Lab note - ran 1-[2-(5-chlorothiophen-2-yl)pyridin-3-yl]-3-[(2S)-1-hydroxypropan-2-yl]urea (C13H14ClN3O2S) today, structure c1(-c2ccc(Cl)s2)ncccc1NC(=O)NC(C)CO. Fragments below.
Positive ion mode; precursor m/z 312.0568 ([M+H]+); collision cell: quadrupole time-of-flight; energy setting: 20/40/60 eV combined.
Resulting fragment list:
Big peaks (30-100%)	236.989 [C10H6ClN2OS+]; 211.010 [C9H8ClN2S+]
Mid-size peaks (5-30%)	202.020; 312.057 [C13H15ClN3O2S+]; 175.033 [C9H7N2S+]; 218.978 [C10H4ClN2S+]; 131.061; 132.068; 143.061; 176.040 [C9H8N2S+]; 174.025 [C9H6N2S+]; 93.045 [C5H5N2+]; 159.014 [C9H5NS+]; 158.048
Small peaks (0-5%)	142.053; 76.076 [C3H10NO+]; 149.030
CCS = 169.2
